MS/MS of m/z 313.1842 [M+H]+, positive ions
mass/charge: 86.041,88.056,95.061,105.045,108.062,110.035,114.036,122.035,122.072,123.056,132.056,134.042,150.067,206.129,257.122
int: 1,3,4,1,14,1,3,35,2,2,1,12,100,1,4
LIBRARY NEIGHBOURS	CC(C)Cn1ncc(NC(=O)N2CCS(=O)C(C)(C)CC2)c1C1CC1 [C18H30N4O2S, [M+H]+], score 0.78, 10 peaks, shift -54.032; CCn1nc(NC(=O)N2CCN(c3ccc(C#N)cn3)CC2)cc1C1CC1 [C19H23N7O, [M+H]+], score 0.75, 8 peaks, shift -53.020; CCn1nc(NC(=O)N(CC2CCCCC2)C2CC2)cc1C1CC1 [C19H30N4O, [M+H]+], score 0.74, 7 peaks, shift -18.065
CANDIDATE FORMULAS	C15H22F2N4O (+2.4 ppm), C17H28O3S (+3.2 ppm), C14H27ClF2N2O (-3.4 ppm), C12H26F2N4OS (-8.4 ppm); 23 CHNOPSFCl formulas within 10 ppm
FORMULA	C15H22F2N4O
FRAGMENTS	257.122 C11H15F2N4O+, 150.067 C7H8N3O+, 134.042 C5H6F2NO+, 108.062 C4H8F2N+, 88.056 C4H7FN+
RDBE	6
NAME	N-[1-(butan-2-yl)-5-cyclopropyl-1H-pyrazol-4-yl]-3,3-difluoropyrrolidine-1-carboxamide
SMILES	CCC(C)n1ncc(NC(=O)N2CCC(F)(F)C2)c1C1CC1
INSTRUMENT	Bruker timsTOF Pro 2
COLLISION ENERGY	40 eV
CCS	176.2
